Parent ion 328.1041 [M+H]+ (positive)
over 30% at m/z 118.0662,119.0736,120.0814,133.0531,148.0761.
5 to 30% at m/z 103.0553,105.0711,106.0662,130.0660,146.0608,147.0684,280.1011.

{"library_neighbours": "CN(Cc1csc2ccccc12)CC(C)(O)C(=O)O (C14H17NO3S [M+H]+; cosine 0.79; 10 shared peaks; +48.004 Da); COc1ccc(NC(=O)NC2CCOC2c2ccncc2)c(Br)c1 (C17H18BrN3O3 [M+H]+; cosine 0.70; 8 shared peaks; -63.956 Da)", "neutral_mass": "327.0963", "candidate_formulas": "C14H21Cl2F2NO (0.0 ppm), C15H21NO3S2 (+1.6 ppm), C16H9N9 (-3.9 ppm), C9H17F4NO7 (+8.3 ppm); 57 CHNOPSFCl formulas within 10 ppm", "formula": "C15H21NO3S2", "precursor_ion": "C15H22NO3S2+", "fragments": "280.1011 C14H18NO3S+; 148.0761 C9H10NO+; 147.0684 C9H9NO+; 146.0608 C9H8NO+; 133.0531 C8H7NO+; 120.0814 C8H10N+; 119.0736 C8H9N+; 118.0662 C8H8N+", "neutral_losses": "CH4S (methanethiol) to 280.1011", "smiles": "CSCc1cccc(NC(=O)CS(=O)(=O)C2CCCC2)c1", "instrument": "Bruker timsTOF Pro 2", "collision_energy": "40 eV", "ccs": "182.2"}
